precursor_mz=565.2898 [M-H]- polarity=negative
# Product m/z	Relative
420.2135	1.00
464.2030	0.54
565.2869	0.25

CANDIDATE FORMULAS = C28H38N8O5 (+1.0 ppm), C27H43ClN6O5 (-2.2 ppm), C18H44FN8O9P (+3.2 ppm), C29H47N2O5PS (+4.8 ppm); 165 CHNOPSFCl formulas within 5 ppm
FORMULA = C28H38N8O5
FRAGMENTS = 464.2030 C23H26N7O4-, 420.2135 C22H26N7O2-
SMILES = n1c(-c2ccc(NC(=O)N3CCOC(C)C3)cc2)nc2c(cnn2CCCCCCC(=O)NO)c1N1CCOCC1
NAME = HDACs/mTOR Inhibitor 1
INSTRUMENT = Orbitrap ID-X
COLLISION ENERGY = NCE 15
